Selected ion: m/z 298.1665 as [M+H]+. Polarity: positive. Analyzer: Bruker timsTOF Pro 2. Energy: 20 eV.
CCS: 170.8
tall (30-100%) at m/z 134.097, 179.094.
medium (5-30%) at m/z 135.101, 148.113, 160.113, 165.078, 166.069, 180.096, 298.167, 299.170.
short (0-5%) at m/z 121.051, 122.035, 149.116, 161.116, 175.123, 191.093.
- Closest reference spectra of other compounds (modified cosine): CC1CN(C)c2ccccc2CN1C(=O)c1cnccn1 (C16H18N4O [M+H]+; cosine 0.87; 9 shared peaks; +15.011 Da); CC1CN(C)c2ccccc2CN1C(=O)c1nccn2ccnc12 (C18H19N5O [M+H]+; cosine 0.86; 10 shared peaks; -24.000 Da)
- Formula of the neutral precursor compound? C16H19N5O
- Precursor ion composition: C16H20N5O+
- Label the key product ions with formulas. 179.094 C8H11N4O+, 165.078 C7H9N4O+, 160.113 C11H14N+, 148.113 C10H14N+, 134.097 C9H12N+
- Report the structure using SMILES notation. CC1CN(C)c2ccccc2CN1C(=O)c1nccnc1N
